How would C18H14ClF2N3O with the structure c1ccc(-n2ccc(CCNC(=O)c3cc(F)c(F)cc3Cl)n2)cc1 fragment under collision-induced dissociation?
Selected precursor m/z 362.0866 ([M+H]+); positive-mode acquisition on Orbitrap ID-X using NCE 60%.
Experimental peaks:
- 54.0338 3% (C3H4N+)
- 68.0494 5%
- 91.0541 10%
- 95.0490 5%
- 104.0494 7%
- 117.0573 3%
- 117.0698 5%
- 118.0650 9%
- 128.0494 2% (C9H6N+)
- 130.0651 10%
- 143.0729 4%
- 144.0807 13%
- 154.0650 3% (C11H8N+)
- 156.0681 4% (C10H8N2+)
- 171.0917 46% (C11H11N2+)
- 174.9758 100% (C7H2ClF2O+)
